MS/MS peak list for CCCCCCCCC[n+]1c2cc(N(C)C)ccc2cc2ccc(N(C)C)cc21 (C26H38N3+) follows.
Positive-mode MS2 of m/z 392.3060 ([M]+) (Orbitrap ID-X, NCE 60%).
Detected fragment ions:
#Mass	Height
222.1151	0.06
223.1234	0.19
235.1240	0.04
236.1312	0.07
250.1341	0.52
251.1418	0.18
264.1500	0.10
265.1578	0.54
266.1656	1.00
392.3090	0.06
